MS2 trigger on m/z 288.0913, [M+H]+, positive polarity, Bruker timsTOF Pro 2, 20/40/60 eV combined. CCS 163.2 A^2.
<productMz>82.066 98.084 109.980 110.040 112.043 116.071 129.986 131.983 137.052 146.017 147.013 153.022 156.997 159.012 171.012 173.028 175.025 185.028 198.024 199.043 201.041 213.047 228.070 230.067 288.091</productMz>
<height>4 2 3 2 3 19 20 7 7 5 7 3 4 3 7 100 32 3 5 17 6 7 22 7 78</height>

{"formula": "C12H15ClFN3O2", "groups": "ester, methoxy, tertiary amine, pyridine, piperazine, aryl fluoride, aryl chloride", "name": "methyl 2-[4-(5-chloro-3-fluoropyridin-2-yl)piperazin-1-yl]acetate", "smiles": "COC(=O)CN1CCN(c2ncc(Cl)cc2F)CC1"}
